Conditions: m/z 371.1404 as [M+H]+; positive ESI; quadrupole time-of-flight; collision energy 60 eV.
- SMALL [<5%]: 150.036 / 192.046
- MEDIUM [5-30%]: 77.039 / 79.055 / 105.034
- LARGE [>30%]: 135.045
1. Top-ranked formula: C20H19FN2O4
2. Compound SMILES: CCN(Cc1ccc2c(c1)OCO2)C(=O)c1cc2c(cc1F)NC(=O)CC2
